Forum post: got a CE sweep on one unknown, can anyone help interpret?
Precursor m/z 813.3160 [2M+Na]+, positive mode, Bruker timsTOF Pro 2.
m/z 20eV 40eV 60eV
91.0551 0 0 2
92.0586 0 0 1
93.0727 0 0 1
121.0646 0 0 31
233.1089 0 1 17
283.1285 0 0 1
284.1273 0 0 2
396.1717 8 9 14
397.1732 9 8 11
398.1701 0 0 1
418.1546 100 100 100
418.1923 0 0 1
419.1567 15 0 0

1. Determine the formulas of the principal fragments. 233.1089 C13H14FN2O+; 121.0646 C8H9O+
2. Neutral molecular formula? C22H22FN3O3
3. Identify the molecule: (2S,3S)-2-[1-(2-fluorophenyl)-1H-pyrazol-4-yl]-N-[(2-methoxyphenyl)methyl]oxolane-3-carboxamide
4. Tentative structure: COc1ccccc1CNC(=O)C1CCOC1c1cnn(-c2ccccc2F)c1
